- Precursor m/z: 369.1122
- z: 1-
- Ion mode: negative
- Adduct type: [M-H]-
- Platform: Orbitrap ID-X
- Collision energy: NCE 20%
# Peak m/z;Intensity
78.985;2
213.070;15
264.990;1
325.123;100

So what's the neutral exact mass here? 370.1199
Which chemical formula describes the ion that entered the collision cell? C16H21N2O6S-
Fragment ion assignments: 325.123 C15H21N2O4S-, 213.070 C9H13N2O2S-
Looking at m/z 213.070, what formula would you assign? C9H13N2O2S-
What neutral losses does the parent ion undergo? CO2 (carbon dioxide) to 325.123
Formula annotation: C16H22N2O6S
Index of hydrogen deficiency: 7
Groups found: carboxylic acid; amide; aniline nitrogen; sulfonamide; benzene ring
What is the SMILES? CC(NC(=O)C1(C(=O)O)CCOCC1)c1cccc(NS(C)(=O)=O)c1
